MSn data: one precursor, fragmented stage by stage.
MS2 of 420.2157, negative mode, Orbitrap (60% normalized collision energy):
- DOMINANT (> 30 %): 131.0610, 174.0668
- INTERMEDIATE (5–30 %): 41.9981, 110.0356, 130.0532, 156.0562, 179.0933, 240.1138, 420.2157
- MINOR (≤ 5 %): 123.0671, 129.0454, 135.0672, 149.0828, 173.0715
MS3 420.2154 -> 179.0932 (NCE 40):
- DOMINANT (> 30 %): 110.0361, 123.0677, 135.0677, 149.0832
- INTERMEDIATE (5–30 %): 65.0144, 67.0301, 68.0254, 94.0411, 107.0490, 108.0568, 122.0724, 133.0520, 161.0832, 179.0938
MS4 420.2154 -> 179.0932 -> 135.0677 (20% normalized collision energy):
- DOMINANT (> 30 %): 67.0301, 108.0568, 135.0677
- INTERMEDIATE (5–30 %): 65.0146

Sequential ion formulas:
C22H26N7O2- -(C14H15N3O)-> C8H11N4O- -(C2H4O)-> C6H7N4-
What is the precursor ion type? [M-H]-
What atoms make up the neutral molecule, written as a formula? C22H27N7O2
Report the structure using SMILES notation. c1ccc2[nH]c(C)nc2c1C(=O)NC1CCCN(c2cc(N3CCOCC3)ncn2)C1
